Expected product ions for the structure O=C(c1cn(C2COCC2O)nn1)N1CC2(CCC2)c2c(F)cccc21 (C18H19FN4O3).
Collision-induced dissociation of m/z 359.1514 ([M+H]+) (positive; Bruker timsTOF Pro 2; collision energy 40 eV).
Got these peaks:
69.0337 28 "C4H5O+"
148.0560 73 "C9H7FN+"
162.0721 41 "C10H9FN+"
174.0590 49
174.0717 32 "C11H9FN+"
176.0868 23
185.0639 52 "C12H8FN+"
186.0716 46 "C12H9FN+"
188.0515 20 "C11H7FNO+"
188.0873 100 "C12H11FN+"
189.0845 60
190.1030 29
198.0716 22
200.0854 74
215.0980 26
216.0714 48
217.0770 56
229.0772 21
